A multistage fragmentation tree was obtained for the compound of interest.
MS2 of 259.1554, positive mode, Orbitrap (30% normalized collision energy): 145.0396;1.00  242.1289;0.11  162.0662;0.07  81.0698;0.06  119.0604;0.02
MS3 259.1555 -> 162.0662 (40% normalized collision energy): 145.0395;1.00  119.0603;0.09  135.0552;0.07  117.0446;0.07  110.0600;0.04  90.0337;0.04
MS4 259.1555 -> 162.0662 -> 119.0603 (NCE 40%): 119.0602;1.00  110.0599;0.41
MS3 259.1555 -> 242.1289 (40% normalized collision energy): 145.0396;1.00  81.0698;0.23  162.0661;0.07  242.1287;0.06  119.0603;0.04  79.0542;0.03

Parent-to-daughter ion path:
C14H19N4O+ -(C6H11N)-> C8H8N3O+ -(CHNO)-> C7H7N2+
C14H19N4O+ -(H3N)-> C14H16N3O+
How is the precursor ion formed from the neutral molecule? [M+H]+
Which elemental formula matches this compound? C14H18N4O
Annotation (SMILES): c12ccccn1ncc2C(=O)NC1CCC(N)CC1
